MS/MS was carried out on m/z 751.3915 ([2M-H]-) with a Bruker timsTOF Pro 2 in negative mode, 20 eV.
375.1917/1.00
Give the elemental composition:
C20H28N2O5
Formula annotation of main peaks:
375.1917 C20H27N2O5-
What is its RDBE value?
8
